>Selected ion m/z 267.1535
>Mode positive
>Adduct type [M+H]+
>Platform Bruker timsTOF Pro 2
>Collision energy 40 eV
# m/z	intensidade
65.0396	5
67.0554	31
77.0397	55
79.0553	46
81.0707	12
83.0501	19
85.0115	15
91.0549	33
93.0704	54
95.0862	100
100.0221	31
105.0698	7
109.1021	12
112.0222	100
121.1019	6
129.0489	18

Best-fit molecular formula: C14H22N2OS. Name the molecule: [cyclopropyl(oxan-4-yl)methyl][(4-methyl-1,3-thiazol-5-yl)methyl]amine. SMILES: Cc1ncsc1CNC(C1CCOCC1)C1CC1.
